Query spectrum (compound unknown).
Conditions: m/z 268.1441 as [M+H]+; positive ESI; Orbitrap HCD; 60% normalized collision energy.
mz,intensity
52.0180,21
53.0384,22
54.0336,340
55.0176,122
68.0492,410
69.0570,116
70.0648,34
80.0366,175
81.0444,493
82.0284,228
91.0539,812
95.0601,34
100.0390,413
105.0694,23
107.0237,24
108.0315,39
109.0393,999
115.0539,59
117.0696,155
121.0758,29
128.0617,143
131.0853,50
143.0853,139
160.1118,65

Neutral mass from [M+H]+: 268.1441 - 1.0073 = 267.1368 Da.
5 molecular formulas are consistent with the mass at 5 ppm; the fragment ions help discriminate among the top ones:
C16H17N3O -1.3 ppm, 92%
C11H17F4N3 +3.6 ppm, 36%
C9H14FN9 +4.5 ppm, 63%
Flag: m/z 109.0393 has no C9H14FN9-derived formula; C16H17N3O gives C5H5N2O+.
Best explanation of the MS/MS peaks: C16H17N3O (-1.3 ppm, RDBE 10).
Formulas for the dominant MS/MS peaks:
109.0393 C5H5N2O+, loss of C11H13N
91.0539 C7H7+, loss of C9H11N3O; benzyl/tropylium
81.0444 C4H5N2+, loss of C12H13NO
68.0492 C4H6N+, loss of C12H12N2O
54.0336 C3H4N+, loss of C13H14N2O
Substructures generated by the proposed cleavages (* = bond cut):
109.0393 *C(=O)c1ccnnc1
91.0539 *Cc1ccccc1
81.0444 *c1ccnnc1
68.0492 *C1CCN(*)C1
Solution: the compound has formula C16H17N3O and SMILES O=C(c1ccnnc1)N1CCC(Cc2ccccc2)C1.
